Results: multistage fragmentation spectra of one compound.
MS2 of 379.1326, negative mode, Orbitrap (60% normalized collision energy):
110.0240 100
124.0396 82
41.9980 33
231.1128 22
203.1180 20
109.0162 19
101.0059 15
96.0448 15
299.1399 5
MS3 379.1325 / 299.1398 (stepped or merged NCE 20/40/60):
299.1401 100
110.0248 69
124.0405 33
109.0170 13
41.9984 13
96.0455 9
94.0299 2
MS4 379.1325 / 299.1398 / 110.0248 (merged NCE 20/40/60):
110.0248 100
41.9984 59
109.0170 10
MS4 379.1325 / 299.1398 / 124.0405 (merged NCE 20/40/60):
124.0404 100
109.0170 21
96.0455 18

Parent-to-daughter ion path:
C18H23N2O5S-, minus CH4O2S gives C17H19N2O3-, minus C12H15NO gives C5H4NO2-
C18H23N2O5S-, minus CH4O2S gives C17H19N2O3-, minus C11H13NO gives C6H6NO2-
1. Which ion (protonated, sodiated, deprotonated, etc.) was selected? [M+HCOO]-
2. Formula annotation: C17H22N2O3S
3. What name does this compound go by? N-(4-butylphenyl)-2-(2-methyl-3,5-dioxothiomorpholin-4-yl)acetamide
4. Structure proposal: CCCCc1ccc(NC(=O)CN2C(=O)CSC(C)C2=O)cc1
